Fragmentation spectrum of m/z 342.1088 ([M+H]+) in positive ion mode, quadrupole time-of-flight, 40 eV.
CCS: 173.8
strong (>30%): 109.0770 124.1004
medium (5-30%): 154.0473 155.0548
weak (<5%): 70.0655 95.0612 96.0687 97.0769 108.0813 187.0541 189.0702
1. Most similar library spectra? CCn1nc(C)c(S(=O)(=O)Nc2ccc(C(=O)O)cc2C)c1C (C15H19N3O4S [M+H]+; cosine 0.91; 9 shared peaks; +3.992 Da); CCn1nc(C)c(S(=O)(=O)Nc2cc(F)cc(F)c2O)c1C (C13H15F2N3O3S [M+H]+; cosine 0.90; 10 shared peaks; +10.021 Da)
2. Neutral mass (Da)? 341.1010
3. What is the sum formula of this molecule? C15H17F2N3O2S
4. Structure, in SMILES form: CCn1nc(C)c(S(=O)(=O)N2CCc3c(F)cc(F)cc32)c1C
